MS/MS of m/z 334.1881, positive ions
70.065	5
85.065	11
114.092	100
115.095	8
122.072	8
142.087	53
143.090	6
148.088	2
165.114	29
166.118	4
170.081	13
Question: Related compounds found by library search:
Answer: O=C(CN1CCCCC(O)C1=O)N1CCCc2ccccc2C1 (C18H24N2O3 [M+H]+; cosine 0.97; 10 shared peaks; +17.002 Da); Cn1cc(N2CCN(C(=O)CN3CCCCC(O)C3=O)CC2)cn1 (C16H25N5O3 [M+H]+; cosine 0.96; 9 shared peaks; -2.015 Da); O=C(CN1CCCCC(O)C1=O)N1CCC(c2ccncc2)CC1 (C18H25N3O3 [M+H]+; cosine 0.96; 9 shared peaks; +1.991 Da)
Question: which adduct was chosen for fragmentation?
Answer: [M+H]+
Question: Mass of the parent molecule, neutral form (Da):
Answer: 333.1801
Question: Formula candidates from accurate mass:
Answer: C16H23N5O3 (+2.2 ppm), C14H25F2N5S (+2.9 ppm), C16H23F4N3 (-6.0 ppm), C15H27NO7 (+6.2 ppm), C14H22F3N5O (+9.5 ppm); 23 CHNOPSFCl formulas within 10 ppm
Question: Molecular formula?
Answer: C16H23N5O3
Question: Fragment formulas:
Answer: 165.114 C8H13N4+, 142.087 C7H12NO2+, 114.092 C6H12NO+
Question: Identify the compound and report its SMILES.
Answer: O=C(CN1CCCCC(O)C1=O)N1CCN(c2cccnn2)CC1
Question: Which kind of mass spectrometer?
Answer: Bruker timsTOF Pro 2
Question: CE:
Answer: 40 eV
Question: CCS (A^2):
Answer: 169.9
